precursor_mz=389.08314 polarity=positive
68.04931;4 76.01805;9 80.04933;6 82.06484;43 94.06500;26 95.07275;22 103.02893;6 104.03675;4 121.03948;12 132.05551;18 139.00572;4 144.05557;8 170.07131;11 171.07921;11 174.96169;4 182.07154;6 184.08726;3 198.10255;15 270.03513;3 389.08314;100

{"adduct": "[M+H]+", "formula": "C18H17ClN4O2S", "precursor_ion": "C18H18ClN4O2S+", "fragments": "198.10255 C12H12N3+; 132.05551 C7H6N3+; 95.07275 C6H9N+; 94.06500 C6H8N+; 82.06484 C5H8N+", "name": "6-[1-(2-chlorobenzenesulfonyl)-octahydropyrrolo[2,3-c]pyrrol-5-yl]pyridine-3-carbonitrile", "smiles": "N#Cc1ccc(N2CC3CCN(S(=O)(=O)c4ccccc4Cl)C3C2)nc1", "instrument": "Orbitrap ID-X, MSn scans merged into one pseudo-MS2", "collision_energy": "merged NCE 20/40/45/60"}
